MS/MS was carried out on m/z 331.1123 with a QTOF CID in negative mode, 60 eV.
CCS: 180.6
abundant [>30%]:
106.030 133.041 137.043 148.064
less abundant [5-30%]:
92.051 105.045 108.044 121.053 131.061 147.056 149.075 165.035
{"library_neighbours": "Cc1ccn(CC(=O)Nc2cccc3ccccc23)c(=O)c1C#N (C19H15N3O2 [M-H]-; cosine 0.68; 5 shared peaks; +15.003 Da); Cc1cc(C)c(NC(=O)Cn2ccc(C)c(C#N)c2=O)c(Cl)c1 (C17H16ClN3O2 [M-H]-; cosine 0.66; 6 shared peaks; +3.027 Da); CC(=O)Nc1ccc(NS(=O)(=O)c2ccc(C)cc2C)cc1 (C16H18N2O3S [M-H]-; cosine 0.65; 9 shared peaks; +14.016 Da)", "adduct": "[M-H]-", "candidate_formulas": "C17H20N2O3S (+0.3 ppm), C12H20F4N2O2S (+4.3 ppm), C22H17FO2 (-5.1 ppm), C13H22ClN4O2P (+8.1 ppm); 72 CHNOPSFCl formulas within 10 ppm", "formula": "C17H20N2O3S", "precursor_ion": "C17H19N2O3S-", "smiles": "CC(=O)Nc1ccc(NS(=O)(=O)c2c(C)cc(C)cc2C)cc1"}
